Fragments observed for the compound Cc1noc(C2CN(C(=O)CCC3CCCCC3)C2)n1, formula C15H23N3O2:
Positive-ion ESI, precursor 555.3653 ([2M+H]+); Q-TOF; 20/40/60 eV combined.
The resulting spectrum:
| m/z | rel. int. | ion |
|---|---|---|
| 105.070 | 95 | C8H9+ |
| 140.082 | 143 | C6H10N3O+ |
| 149.097 | 99 | C10H13O+ |
| 278.187 | 999 | C15H24N3O2+ |
Collision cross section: 242.1
